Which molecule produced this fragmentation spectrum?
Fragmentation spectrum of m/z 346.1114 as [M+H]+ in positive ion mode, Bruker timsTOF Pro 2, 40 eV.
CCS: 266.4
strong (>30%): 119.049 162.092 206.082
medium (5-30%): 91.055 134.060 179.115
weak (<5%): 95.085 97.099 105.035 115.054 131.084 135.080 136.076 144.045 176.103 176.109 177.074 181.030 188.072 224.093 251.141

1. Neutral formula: C18H19NO4S
2. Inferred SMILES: O=C(O)C(CNS(=O)(=O)c1ccc(C2CC2)cc1)c1ccccc1
